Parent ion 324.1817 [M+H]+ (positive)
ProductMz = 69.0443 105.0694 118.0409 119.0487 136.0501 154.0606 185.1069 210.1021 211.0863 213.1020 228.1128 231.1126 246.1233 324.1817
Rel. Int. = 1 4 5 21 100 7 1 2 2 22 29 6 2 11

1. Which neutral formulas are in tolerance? C18H21N5O (-0.6 ppm), C10H25N7O3S (+1.4 ppm), C10H23ClFN9 (-1.5 ppm), C15H22FN5O2 (-4.1 ppm); 11 CHNOPSFCl formulas within 5 ppm
2. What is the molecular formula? C18H21N5O
3. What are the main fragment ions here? 228.1128 C13H14N3O+; 213.1020 C13H13N2O+; 136.0501 C6H6N3O+; 119.0487 C8H7O+
4. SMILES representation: Cc1cc(C)n(Cc2cccc(C(=O)Nc3c(C)n[nH]c3C)c2)n1
5. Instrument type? Orbitrap ID-X
6. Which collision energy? NCE 30%
